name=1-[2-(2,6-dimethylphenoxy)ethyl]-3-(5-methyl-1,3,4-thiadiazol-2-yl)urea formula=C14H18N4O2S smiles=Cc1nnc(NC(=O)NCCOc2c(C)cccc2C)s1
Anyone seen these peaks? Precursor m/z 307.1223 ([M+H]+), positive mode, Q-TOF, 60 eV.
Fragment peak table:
# +++ (>30%)
75.002 / 99.001 [C3H3N2S+] / 116.028 [C3H6N3S+]
# ++ (5-30%)
69.009 [C2HN2O+] / 84.081 / 112.076 / 129.049 / 142.008 [C4H4N3OS+]
